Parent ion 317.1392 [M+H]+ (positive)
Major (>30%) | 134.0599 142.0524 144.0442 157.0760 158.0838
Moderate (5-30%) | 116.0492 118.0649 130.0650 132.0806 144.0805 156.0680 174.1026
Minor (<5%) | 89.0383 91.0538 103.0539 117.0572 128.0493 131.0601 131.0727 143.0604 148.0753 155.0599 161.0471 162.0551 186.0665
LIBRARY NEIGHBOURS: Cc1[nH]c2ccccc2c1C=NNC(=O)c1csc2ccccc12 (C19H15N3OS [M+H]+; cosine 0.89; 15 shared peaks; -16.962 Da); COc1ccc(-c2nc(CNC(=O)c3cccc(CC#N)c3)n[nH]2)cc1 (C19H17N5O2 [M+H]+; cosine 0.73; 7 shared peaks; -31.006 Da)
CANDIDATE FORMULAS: C19H16N4O (-1.5 ppm), C9H22FN4O5P (+2.3 ppm), C10H24N2O7S (+4.7 ppm); 24 CHNOPSFCl formulas within 5 ppm
FORMULA: C19H16N4O
FRAGMENTS: 174.1026 C10H12N3+, 158.0838 C10H10N2+, 157.0760 C10H9N2+, 144.0442 C9H6NO+, 142.0524 C9H6N2+, 132.0806 C9H10N+, 130.0650 C9H8N+, 116.0492 C8H6N+
DIAGNOSTIC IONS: 130.0650 = indolylmethyl (quinolinium)
SMILES: Cn1cc(C=NNC(=O)c2cccc3cc[nH]c23)c2ccccc21
INSTRUMENT: Orbitrap ID-X
COLLISION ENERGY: 60% (normalized)
